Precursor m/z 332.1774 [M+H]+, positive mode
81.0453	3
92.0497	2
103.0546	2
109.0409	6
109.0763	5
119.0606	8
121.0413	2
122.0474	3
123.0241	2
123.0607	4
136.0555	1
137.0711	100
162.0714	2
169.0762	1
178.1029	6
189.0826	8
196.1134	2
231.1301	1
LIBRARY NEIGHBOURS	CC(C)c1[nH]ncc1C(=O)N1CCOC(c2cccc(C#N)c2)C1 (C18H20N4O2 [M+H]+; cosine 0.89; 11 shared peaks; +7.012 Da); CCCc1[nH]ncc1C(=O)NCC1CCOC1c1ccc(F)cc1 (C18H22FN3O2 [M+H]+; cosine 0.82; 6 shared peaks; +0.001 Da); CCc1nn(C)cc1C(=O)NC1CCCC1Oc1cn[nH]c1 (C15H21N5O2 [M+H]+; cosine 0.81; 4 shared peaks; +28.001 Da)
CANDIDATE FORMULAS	C11H22FN9S (-0.5 ppm), C18H22FN3O2 (+1.6 ppm), C16H21F4N3 (+8.9 ppm); 34 CHNOPSFCl formulas within 10 ppm
FORMULA	C18H22FN3O2
SMILES	CC1CN(C(=O)c2cn[nH]c2C(C)C)CC(c2ccc(F)cc2)O1
NAME	2-(4-fluorophenyl)-6-methyl-4-[5-(propan-2-yl)-1H-pyrazole-4-carbonyl]morpholine
INSTRUMENT	Bruker timsTOF Pro 2
COLLISION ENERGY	40 eV
CCS	183.6
